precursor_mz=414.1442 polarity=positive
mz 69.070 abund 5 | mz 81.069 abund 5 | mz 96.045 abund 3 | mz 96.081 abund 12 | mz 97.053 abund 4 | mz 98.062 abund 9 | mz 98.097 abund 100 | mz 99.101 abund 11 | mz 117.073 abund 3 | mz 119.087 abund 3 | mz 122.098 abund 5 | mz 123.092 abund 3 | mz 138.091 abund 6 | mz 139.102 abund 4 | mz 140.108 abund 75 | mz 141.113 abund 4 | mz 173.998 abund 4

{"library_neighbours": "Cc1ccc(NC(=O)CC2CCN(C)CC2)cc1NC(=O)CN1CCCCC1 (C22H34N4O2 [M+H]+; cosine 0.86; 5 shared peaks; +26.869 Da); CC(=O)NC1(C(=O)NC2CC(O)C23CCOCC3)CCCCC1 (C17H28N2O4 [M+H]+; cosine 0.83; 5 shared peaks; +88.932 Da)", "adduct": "[M+Na]+", "formula": "C19H25N3O4S", "smiles": "C1CCCCC(c2noc(-c3ccccc3)n2)N1C(=O)CS(=O)(=O)C(C)C", "instrument": "Bruker timsTOF Pro 2", "collision_energy": "60 eV", "ccs": "247.5"}
